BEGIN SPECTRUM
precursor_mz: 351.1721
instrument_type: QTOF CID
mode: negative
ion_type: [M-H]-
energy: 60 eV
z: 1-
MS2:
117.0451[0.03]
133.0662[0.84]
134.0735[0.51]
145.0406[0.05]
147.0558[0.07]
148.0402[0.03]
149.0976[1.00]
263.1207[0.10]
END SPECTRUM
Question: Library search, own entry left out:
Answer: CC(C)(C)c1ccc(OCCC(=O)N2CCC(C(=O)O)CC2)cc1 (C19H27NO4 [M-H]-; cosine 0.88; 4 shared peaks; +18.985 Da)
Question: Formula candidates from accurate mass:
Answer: C21H24N2O3 (+1.9 ppm), C19H26F2N2S (+2.6 ppm), C16H25ClN6O (+4.4 ppm), C18H28N2O3S (-7.6 ppm), C15H29ClN2O5 (+8.2 ppm); 47 CHNOPSFCl formulas within 10 ppm
Question: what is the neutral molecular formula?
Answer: C21H24N2O3
Question: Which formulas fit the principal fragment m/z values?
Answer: 149.0976 C10H13O-, 147.0558 C8H7N2O-, 145.0406 C8H5N2O-, 134.0735 C9H10O-, 133.0662 C9H9O-
Question: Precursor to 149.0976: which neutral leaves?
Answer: C11H10N2O2
Question: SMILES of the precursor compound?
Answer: c1c(OC(C)C(=O)Nc2cccc3c2CNC3=O)cccc1C(C)(C)C
